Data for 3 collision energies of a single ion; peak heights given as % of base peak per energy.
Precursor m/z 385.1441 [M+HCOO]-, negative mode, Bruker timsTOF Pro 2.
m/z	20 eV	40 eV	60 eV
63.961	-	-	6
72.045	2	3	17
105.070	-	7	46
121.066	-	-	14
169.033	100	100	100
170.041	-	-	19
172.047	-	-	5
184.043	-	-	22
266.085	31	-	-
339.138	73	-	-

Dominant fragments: 339.138 C16H23N2O4S-; 266.085 C13H16NO3S-; 184.043 C8H10NO2S-; 170.041 C8H10O2S-; 169.033 C8H9O2S-; 121.066 C8H9O-; 105.070 C8H9-; 72.045 C3H6NO-
Based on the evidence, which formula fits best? C16H24N2O4S
Annotated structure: CCc1ccccc1S(=O)(=O)N1CCCC(O)(CC(=O)NC)C1
